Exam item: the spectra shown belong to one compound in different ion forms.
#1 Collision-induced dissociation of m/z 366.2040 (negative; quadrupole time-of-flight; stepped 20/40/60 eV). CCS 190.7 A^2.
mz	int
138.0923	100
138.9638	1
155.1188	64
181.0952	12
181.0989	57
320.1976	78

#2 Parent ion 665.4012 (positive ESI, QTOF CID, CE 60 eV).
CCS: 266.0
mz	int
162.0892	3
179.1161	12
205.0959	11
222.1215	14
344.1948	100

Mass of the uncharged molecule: 321.2058 from 366.2040 as [M+HCOO]-; 321.2060 from 665.4012 as [2M+Na]+.
Candidate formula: C17H27N3O3. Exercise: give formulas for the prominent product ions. from the [2M+Na]+ precursor, 344.1948 C17H27N3NaO3+; 222.1215 C9H17N3NaO2+; 205.0959 C9H14N2NaO2+; 179.1161 C8H16N2NaO+. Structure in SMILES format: Cc1cc(C(C)NC(=O)NCCC(=O)NC2CCCC2)c(C)o1.
